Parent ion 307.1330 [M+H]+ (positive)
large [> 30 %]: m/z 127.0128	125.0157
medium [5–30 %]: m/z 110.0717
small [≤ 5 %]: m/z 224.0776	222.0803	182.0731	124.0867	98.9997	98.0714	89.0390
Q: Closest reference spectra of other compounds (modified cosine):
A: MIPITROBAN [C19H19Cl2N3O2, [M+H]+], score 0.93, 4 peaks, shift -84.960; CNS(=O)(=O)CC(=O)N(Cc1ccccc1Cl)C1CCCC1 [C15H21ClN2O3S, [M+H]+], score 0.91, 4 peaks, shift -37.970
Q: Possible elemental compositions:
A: C18H20F2S (+1.1 ppm), C15H19ClN4O (+3.2 ppm), C15H18F4O2 (+4.7 ppm), C14H20F2O5 (-7.0 ppm), C10H19ClF4N4 (+7.5 ppm); 43 CHNOPSFCl formulas within 10 ppm
Q: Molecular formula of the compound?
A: C15H19ClN4O
Q: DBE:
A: 8
Q: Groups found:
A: amide; tertiary amine; benzene ring; pyrazole; aryl chloride
Q: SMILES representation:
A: CCN(CC(=O)Nc1ccn(C)n1)Cc1ccc(Cl)cc1
Q: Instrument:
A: Bruker timsTOF Pro 2
Q: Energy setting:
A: 40 eV
Q: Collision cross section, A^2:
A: 172.5
